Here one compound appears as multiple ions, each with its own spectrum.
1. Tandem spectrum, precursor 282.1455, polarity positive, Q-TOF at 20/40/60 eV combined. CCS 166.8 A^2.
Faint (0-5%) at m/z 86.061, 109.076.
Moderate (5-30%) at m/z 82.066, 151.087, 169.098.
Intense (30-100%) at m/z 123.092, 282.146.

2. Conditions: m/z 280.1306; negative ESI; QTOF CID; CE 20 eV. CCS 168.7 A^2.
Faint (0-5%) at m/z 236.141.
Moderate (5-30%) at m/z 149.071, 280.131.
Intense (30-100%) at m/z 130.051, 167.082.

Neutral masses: 281.1382 from 282.1455 as [M+H]+; 281.1379 from 280.1306 as [M-H]-.
1. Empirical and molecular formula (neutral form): C13H19N3O4
2. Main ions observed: from the [M-H]- precursor, 149.071 C8H9N2O-; 130.051 C5H8NO3-
3. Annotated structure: Cc1nn(C)c(C)c1CC(=O)N1CCOCC1C(=O)O
